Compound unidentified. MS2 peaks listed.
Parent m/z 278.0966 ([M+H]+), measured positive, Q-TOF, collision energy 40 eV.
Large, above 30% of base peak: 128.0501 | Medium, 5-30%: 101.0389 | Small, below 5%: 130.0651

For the [M+H]+ case the neutral comes to 278.0966 - 1.0073 = 277.0893 Da.
31 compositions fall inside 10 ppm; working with C13H15N3O2S (+3.0 ppm; RDBE 8).
MS2 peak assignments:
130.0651 C9H8N+, loss of C4H8N2O2S
128.0501 C9H6N+, loss of C4H10N2O2S
Here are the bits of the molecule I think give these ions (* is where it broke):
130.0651 *c1cccc2ncccc12
128.0501 *c1cccc2ncccc12
Verdict: 1-(quinoline-5-sulfonyl)pyrrolidin-3-amine, formula C13H15N3O2S, SMILES NC1CCN(S(=O)(=O)c2cccc3ncccc23)C1.
